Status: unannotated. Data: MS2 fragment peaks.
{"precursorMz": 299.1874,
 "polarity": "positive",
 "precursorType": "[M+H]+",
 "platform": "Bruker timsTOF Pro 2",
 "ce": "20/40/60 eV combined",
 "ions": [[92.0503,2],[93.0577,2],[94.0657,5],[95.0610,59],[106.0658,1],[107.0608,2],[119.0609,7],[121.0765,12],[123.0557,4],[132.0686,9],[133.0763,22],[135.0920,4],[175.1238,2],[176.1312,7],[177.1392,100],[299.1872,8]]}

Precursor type [M+H]+; M(neutral) = 299.1874 - 1.0073 = 298.1801 Da.
Formula: C17H22N4O, +2.6 ppm, RDBE 9 (one of 17 candidates at 10 ppm).
Here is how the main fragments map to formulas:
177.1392 C11H17N2+, loss of C6H6N2O
176.1312 C11H16N2+, loss of C6H7N2O
133.0763 C8H9N2+, loss of C9H14N2O
132.0686 C8H8N2+, loss of C9H15N2O
123.0557 C6H7N2O+, loss of C11H16N2
121.0765 C7H9N2+, loss of C10H14N2O
119.0609 C7H7N2+, loss of C10H16N2O
95.0610 C5H7N2+, loss of C12H16N2O
94.0657 C6H8N+, loss of C11H15N3O
The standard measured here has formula C17H22N4O and structure CC(C)C1CN(C(=O)Cc2cnn(C)c2)c2ccccc2N1.
